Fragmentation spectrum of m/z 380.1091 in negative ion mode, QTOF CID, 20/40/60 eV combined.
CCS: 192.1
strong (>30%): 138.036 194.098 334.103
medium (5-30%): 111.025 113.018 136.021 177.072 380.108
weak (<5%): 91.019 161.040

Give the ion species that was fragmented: [M+HCOO]-
Determine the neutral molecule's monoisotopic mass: 335.1104
Q: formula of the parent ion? C17H19FN3O4S-
Peak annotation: 334.103 C16H17FN3O2S-; 194.098 C11H13FNO-; 138.036 C7H5FNO-
Which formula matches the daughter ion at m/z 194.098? C11H13FNO-
Neutral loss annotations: CH2O2 (formic acid from the adduct) to 334.103
Candidate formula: C16H18FN3O2S
Anyone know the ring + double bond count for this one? 9
Detected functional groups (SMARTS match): urea, benzene ring, thiazole, aryl fluoride
Structure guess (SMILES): CC1(C)CC(NC(=O)NCc2cscn2)c2ccc(F)cc2O1
